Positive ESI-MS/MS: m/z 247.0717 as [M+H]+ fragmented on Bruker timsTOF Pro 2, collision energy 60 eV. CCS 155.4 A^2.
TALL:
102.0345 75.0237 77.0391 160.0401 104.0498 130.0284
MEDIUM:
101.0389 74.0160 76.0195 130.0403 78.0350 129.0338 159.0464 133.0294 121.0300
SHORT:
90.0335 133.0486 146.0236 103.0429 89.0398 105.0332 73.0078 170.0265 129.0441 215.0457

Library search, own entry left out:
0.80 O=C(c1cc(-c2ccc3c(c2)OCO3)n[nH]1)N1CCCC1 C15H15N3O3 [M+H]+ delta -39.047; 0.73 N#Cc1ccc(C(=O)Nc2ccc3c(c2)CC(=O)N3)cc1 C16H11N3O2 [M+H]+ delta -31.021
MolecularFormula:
C12H10N2O4
The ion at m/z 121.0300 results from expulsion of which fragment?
C5H6N2O2
What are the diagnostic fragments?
77.0391 = phenyl
Groups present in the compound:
ester; methoxy; benzene ring; pyrazole
Tentative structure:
COC(=O)c1cc(-c2ccc3c(c2)OCO3)[nH]n1
